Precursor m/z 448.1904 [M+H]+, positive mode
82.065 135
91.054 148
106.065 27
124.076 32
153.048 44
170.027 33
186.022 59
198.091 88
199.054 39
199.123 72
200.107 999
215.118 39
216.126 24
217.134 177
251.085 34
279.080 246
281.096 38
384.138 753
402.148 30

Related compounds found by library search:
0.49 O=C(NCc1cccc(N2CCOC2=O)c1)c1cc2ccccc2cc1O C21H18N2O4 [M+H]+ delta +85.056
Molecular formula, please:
C22H29N3O5S
Main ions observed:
384.138 C20H22N3O3S+; 217.134 C13H17N2O+; 200.107 C13H14NO+
Peaks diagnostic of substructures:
91.054 = benzyl/tropylium
Proper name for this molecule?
ETHYL 4-{[4-(BENZYLCARBAMOYL)PIPERIDIN-1-YL]SULFONYL}-2,5-DIMETHYL-1H-PYRROLE-3-CARBOXYLATE
Elucidated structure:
CCOC(=O)c1c(C)[nH]c(C)c1S(=O)(=O)N1CCC(C(=O)NCc2ccccc2)CC1
Which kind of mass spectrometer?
Orbitrap ID-X
Which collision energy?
NCE 30%
